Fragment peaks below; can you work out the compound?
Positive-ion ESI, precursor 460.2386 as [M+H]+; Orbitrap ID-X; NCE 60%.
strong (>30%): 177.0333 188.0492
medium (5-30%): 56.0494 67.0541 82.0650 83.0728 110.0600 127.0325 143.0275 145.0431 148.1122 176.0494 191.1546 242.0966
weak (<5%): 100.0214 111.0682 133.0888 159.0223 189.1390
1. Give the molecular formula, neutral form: C23H33N5O3S
2. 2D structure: CCn1cnc(S(=O)(=O)N2CCC(C(=O)N3CCN(c4cc(C)ccc4C)CC3)CC2)c1
3. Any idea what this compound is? 1-(2,5-DIMETHYLPHENYL)-4-{1-[(1-ETHYL-1H-IMIDAZOL-4-YL)SULFONYL]PIPERIDINE-4-CARBONYL}PIPERAZINE
